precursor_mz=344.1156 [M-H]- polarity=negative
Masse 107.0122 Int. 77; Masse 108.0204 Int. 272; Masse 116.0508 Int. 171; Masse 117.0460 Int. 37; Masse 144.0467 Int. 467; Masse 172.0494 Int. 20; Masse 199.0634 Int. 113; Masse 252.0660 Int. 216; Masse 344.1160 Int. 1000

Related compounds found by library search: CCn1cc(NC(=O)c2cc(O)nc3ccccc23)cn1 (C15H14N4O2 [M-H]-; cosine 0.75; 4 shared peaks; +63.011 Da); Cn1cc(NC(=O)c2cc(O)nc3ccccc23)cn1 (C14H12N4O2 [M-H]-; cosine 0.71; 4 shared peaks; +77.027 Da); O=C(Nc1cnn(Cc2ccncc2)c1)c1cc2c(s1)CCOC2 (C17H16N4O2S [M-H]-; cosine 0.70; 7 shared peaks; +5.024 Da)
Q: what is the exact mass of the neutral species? 345.1226
Which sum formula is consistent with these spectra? C19H15N5O2
Proposed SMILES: O=C(Nc1cnn(Cc2ccncc2)c1)c1cc(O)nc2ccccc12
Which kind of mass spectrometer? Bruker timsTOF Pro 2
Collision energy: 20/40/60 eV combined
Collision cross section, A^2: 189.9
